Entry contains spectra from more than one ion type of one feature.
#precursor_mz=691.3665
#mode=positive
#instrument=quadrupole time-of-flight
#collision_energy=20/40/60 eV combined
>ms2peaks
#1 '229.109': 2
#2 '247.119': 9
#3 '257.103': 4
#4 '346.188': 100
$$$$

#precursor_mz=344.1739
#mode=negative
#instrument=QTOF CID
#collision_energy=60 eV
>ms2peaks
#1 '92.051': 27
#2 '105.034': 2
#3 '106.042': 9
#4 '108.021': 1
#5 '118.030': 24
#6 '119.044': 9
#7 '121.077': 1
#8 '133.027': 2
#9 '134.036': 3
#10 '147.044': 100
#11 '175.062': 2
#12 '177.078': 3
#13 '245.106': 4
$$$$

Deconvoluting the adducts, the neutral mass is 345.1796 from 691.3665 as [2M+H]+, 345.1812 from 344.1739 as [M-H]-.
Question: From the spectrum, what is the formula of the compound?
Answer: C17H23N5O3
Question: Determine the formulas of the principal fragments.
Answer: from the [M-H]- precursor, 245.106 C12H13N4O2-; 177.078 C8H9N4O-; 106.042 C5H4N3-; 92.051 C6H6N-
Question: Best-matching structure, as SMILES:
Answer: c1(CN2CCCC(O)(C(=O)N3CCCC3)C2)cc(=O)n2nccc2[nH]1
